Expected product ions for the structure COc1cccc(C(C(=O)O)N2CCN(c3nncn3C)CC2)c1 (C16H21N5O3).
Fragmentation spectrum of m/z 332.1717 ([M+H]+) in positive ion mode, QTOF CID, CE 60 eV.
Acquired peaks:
#m/z (Th)  rel. int.  label
77.0397  30  C6H5+
79.0560  6  C6H7+
84.0565  5  C3H6N3+
91.0553  7  C7H7+
94.0423  51
99.0676  36  C3H7N4+
107.0503  5  C7H7O+
109.0656  74  C7H9O+
111.0679  63  C4H7N4+
115.0550  5
121.0656  6  C8H9O+
123.0447  6  C7H7O2+
125.0830  100  C5H9N4+
137.0607  7  C8H9O2+
145.0654  8  C10H9O+
151.0983  7  C7H11N4+
166.1094  5  C7H12N5+
168.1253  65  C7H14N5+
